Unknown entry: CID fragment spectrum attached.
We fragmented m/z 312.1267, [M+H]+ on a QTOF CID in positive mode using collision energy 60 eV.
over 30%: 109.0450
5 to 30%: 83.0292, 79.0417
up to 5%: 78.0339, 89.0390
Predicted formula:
C16H14FN5O
Give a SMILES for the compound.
c1cccc(Cn2nnc(NC(=O)c3cccnc3)c2C)c1F
